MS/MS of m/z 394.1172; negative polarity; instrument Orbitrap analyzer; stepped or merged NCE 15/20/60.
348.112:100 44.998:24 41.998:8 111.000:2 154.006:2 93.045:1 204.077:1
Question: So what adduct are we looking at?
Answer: [M+HCOO]-
Question: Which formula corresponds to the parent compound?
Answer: C17H20ClN3O3
Question: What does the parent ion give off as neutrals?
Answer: CH2O2 (formic acid from the adduct) to 348.112
Question: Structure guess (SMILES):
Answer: COCCn1cc(C2OCCC2NC(=O)c2ccc(Cl)cc2)cn1
